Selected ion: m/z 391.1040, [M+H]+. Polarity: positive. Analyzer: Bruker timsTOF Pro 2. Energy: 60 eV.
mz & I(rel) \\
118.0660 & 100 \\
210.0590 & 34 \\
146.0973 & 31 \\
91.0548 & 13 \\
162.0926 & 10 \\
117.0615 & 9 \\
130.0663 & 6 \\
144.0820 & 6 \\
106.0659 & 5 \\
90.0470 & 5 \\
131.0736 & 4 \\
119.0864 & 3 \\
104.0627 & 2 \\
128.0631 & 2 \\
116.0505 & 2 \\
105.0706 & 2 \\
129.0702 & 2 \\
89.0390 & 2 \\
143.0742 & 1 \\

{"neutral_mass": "390.0962", "precursor_ion": "C18H17F2N4O2S+", "fragments": "210.0590 C10H12NO2S+", "formula": "C18H16F2N4O2S", "rdbe": "12", "groups": "aniline nitrogen, sulfonamide, benzene ring, pyrimidine, aryl fluoride", "smiles": "O=S1(=O)CCCN1c1ccc(CNc2ncnc3cc(F)c(F)cc23)cc1"}
